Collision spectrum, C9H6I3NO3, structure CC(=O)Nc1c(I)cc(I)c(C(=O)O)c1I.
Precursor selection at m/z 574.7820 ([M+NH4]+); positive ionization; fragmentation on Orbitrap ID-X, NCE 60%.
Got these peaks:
High (>30%): 133.052
Mid (5-30%): 107.036	165.042	233.940	257.940 [C8H5INO+]	261.935	303.946 [C9H7INO3+]
Low (<5%): 388.839 [C7H5I2NO2+]
